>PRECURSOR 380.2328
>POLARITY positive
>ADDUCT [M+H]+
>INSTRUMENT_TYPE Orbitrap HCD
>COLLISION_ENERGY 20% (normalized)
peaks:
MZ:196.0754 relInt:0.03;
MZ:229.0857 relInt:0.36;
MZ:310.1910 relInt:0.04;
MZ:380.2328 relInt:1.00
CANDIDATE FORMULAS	C13H27F2N9O2 (-0.1 ppm), C15H30F5N3O2 (-0.8 ppm), C18H30ClN7 (+1.1 ppm), C23H29N3O2 (-1.2 ppm), C15H31ClFN7O (-2.0 ppm); 17 CHNOPSFCl formulas within 5 ppm
FORMULA	C23H29N3O2
PRECURSOR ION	C23H30N3O2+
FRAGMENTS	310.1910 C19H24N3O+
SMILES	CC(C)C(=O)NCC1CCCN(C(=O)c2c3c(nc4ccccc24)CCC3)C1
